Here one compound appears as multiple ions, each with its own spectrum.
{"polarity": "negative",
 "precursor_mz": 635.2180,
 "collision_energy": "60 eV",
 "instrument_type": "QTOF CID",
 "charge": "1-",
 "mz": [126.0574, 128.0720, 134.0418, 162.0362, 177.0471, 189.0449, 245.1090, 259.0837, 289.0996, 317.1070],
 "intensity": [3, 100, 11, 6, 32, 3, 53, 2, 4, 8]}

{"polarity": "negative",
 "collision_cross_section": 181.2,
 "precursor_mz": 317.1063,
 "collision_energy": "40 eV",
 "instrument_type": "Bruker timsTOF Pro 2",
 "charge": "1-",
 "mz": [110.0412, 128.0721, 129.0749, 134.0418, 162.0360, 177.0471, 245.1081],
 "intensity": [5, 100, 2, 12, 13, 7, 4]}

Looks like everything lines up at 318.1126 from 635.2180 as [2M-H]-; 318.1136 from 317.1063 as [M-H]- neutral.
- Formula: C15H15FN4O3
- Note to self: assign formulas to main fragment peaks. from the [M-H]- precursor, 128.0721 C6H10NO2-
- Structure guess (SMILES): CC1(C(=O)O)CCN(C(=O)c2cn(-c3ccc(F)cc3)nn2)C1
